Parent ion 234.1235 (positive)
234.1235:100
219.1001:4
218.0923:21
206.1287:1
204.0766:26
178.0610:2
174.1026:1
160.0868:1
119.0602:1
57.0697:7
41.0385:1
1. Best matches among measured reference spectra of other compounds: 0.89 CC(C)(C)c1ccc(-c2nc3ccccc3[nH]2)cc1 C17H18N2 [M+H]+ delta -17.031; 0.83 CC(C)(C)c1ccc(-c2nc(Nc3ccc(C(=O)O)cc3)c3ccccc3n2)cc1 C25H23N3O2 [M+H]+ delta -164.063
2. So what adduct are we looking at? [M+H]+
3. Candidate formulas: C12H15N3O2 (-0.9 ppm), C7H16ClN7 (+2.8 ppm), C7H15F4N3O (+4.7 ppm)
4. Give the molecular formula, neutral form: C12H15N3O2
5. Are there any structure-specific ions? 57.0697 = butyl cation
6. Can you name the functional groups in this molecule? carboxylic acid, pyridine, pyrazole
7. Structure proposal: Cn1nc(C(C)(C)C)c2cc(C(=O)O)cnc21
8. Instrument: Orbitrap ID-X
9. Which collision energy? stepped or merged NCE 20/60
